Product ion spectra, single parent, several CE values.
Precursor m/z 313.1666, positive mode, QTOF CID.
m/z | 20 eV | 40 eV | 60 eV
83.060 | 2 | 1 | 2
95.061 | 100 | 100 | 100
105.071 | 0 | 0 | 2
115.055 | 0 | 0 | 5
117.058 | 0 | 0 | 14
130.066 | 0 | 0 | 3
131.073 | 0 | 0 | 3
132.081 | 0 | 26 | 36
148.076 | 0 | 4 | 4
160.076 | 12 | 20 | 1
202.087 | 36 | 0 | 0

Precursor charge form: [M+H]+. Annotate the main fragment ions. 202.087 C12H12NO2+; 160.076 C10H10NO+; 132.081 C9H10N+; 117.058 C8H7N+; 95.061 C5H7N2+. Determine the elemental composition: C17H20N4O2. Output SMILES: Cn1cc(CNC(=O)CCN2C(=O)CCc3ccccc32)cn1.
